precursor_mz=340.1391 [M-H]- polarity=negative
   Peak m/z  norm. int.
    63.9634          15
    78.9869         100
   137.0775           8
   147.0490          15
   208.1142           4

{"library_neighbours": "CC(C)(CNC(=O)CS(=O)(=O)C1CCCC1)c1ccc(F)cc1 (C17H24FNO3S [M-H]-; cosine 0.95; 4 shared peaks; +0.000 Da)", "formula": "C17H24FNO3S", "precursor_ion": "C17H23FNO3S-", "smiles": "C1CCCC1S(=O)(=O)CC(=O)NCC(C)(C)c1cccc(F)c1", "name": "2-(cyclopentanesulfonyl)-N-[2-(3-fluorophenyl)-2-methylpropyl]acetamide", "instrument": "Bruker timsTOF Pro 2", "collision_energy": "40 eV", "ccs": "181.5"}
